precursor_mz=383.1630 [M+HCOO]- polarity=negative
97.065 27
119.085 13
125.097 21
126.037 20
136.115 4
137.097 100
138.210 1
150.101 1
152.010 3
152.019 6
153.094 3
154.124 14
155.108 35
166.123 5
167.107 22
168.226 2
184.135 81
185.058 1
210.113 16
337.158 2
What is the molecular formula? C17H26N2O3S. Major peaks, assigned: 210.113 C11H16NO3-; 184.135 C10H18NO2-; 167.107 C10H15O2-; 155.108 C9H15O2-; 137.097 C9H13O-; 126.037 C6H8NS-; 125.097 C8H13O-; 97.065 C6H9O-. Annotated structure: Cc1cscc1CNC(=O)NCC1CCC2(CCOCC2)C1O. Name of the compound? 1-({1-hydroxy-8-oxaspiro[4.5]decan-2-yl}methyl)-3-[(4-methylthiophen-3-yl)methyl]urea. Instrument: Bruker timsTOF Pro 2. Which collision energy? 40 eV. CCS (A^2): 203.1.
